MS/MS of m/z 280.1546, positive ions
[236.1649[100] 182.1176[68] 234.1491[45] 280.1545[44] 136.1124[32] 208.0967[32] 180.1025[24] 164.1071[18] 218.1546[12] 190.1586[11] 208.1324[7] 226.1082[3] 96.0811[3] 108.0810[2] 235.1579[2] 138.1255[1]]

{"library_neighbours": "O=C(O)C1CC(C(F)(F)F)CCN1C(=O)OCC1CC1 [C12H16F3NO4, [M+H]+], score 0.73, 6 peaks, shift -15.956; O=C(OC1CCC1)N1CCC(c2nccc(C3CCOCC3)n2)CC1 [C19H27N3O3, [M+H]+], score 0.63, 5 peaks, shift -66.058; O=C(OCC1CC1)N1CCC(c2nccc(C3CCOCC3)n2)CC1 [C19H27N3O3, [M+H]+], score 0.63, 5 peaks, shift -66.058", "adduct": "[M+H-H2O]+", "neutral_mass": "297.1576", "candidate_formulas": "C15H23NO5 (+0.9 ppm), C13H22F3NO3 (+9.1 ppm), C14H24N3O2P (-9.2 ppm); 19 CHNOPSFCl formulas within 10 ppm", "formula": "C15H23NO5", "fragments": "236.1649 C14H22NO2+; 234.1491 C14H20NO2+; 182.1176 C10H16NO2+", "rdbe": "5", "smiles": "O=C(OCC1CC1)N1CCCC(O)(C2(C(=O)O)CCC2)C1", "name": "1-{1-[(cyclopropylmethoxy)carbonyl]-3-hydroxypiperidin-3-yl}cyclobutane-1-carboxylic acid", "instrument": "Bruker timsTOF Pro 2", "collision_energy": "20 eV", "ccs": "163.5"}
